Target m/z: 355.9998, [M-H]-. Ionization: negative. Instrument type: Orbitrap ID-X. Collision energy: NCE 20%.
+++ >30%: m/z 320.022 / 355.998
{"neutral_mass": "357.0072", "formula": "C17H9Cl2N3O2", "precursor_ion": "C17H8Cl2N3O2-", "fragments": "320.022 C17H7ClN3O2-", "neutral_losses": "ClH (hydrogen chloride) to 320.022", "smiles": "N#CC(=C(O)c1ccc(Cl)cc1Cl)c1nc2ccccc2c(=O)[nH]1", "name": "Ciliobrevin A"}
